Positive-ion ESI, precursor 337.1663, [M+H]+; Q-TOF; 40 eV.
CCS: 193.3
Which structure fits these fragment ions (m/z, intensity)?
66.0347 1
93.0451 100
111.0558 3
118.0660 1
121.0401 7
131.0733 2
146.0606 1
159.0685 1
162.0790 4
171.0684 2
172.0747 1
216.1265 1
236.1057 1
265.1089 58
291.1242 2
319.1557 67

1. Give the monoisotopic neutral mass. 336.1586
2. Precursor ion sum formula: C19H21N4O2+
3. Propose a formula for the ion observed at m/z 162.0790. C9H10N2O+
4. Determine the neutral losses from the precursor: H2O (water) to 319.1557
5. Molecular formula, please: C19H20N4O2
6. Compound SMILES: Nc1ccnc(C(=O)Nc2ccc3c(c2)CCC(=O)N3CC2CC2)c1
7. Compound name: 4-amino-N-[1-(cyclopropylmethyl)-2-oxo-1,2,3,4-tetrahydroquinolin-6-yl]pyridine-2-carboxamide
